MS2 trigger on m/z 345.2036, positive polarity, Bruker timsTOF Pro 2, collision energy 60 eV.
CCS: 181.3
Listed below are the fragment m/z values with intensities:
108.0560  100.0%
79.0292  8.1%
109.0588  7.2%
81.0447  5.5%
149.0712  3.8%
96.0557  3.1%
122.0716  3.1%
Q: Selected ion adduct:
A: [M+H]+
Q: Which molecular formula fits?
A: C17H24N6O2
Q: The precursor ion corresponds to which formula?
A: C17H25N6O2+
Q: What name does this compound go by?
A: 1-[2-(5-methoxy-1,3-dimethyl-1H-pyrazol-4-yl)pyrrolidin-1-yl]-3-[(pyrimidin-2-yl)amino]propan-1-one
Q: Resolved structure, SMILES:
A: COc1c(C2CCCN2C(=O)CCNc2ncccn2)c(C)nn1C
